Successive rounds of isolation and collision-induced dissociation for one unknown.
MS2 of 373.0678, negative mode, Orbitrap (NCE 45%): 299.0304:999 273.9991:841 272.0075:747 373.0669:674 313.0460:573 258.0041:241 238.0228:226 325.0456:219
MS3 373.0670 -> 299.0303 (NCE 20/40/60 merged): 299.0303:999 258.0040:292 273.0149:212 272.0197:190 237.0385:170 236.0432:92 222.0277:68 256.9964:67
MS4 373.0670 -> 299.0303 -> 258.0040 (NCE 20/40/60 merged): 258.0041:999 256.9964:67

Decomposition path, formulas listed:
C15H13ClF3N4O2- -(C3H6O2)-> C12H7ClF3N4- -(C2H3N)-> C10H4ClF3N3-
Q: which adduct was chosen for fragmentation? [M-H]-
Deduce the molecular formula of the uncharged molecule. C15H14ClF3N4O2
Structural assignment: c12[nH]c(C)c(Cl)c1nc(C(F)(F)F)c(C#N)c2N1CCOC(CO)C1
